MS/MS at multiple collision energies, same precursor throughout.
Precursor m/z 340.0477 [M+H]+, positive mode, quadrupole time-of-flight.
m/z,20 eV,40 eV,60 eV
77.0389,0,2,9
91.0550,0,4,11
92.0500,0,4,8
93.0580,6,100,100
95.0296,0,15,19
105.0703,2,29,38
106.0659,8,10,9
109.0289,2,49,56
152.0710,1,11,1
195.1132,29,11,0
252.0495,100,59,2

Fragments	252.0495 C12H11FNO2S+; 95.0296 C6H4F+
Formula	C15H14FNO3S2
Smiles	CSCC(=O)Nc1ccc(S(=O)(=O)c2ccc(F)cc2)cc1
